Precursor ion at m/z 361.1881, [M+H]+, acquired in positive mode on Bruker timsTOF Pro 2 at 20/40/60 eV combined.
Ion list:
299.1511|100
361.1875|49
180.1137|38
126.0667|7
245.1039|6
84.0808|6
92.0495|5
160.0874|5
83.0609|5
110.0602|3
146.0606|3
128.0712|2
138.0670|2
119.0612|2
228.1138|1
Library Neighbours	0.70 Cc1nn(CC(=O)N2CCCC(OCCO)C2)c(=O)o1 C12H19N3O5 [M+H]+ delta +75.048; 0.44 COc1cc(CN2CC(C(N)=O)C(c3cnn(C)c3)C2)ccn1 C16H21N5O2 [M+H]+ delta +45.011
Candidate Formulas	C17H29ClN2O4 (-2.1 ppm), C10H26ClFN8O3 (+2.2 ppm), C18H24N4O4 (+3.0 ppm), C14H29FO9 (+3.5 ppm), C23H24N2O2 (-8.2 ppm); 57 CHNOPSFCl formulas within 10 ppm
Formula	C18H24N4O4
Fragments	299.1511 C16H19N4O2+, 245.1039 C12H13N4O2+, 180.1137 C9H14N3O+, 126.0667 C5H8N3O+, 84.0808 C5H10N+
Rdbe	9
Smiles	CC1NC(C(=O)N2CCC(OCCO)CC2)=NN(c2ccccc2)C1=O
